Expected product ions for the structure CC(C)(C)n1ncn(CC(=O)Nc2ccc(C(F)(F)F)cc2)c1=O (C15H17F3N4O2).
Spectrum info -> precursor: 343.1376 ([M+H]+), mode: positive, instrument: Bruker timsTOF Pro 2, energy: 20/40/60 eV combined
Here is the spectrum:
- +++ (> 30 %): 98.0353	174.0532	287.0759
- ++ (5–30 %): 86.0352	126.0304	133.0526	202.0478	343.1381
Ion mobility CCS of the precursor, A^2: 185.0
